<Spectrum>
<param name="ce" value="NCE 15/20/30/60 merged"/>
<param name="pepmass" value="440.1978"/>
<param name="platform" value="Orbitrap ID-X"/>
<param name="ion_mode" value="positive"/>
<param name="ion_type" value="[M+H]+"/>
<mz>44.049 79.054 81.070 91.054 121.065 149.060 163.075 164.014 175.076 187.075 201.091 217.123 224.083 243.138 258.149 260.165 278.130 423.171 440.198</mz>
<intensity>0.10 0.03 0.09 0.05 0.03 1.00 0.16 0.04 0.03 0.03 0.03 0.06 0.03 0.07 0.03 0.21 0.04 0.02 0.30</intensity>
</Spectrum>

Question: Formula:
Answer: C24H26FN3O4
Question: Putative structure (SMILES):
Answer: CC1c2cc3c(cc2C2(CCCC2)CN1C(=O)Nc1ccc(F)c(C(N)=O)c1)OCCO3
